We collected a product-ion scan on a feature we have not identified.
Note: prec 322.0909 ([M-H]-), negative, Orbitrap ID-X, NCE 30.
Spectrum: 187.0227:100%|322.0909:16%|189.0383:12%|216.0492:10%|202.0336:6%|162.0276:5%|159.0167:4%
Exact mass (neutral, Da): 323.0994. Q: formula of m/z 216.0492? C7H5F3N5-. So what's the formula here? C14H12F3N5O. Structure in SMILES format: OC(CNc1ccc2nnc(C(F)(F)F)n2n1)c1ccccc1. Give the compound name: 1-phenyl-2-{[3-(trifluoromethyl)-[1,2,4]triazolo[4,3-b]pyridazin-6-yl]amino}ethan-1-ol.
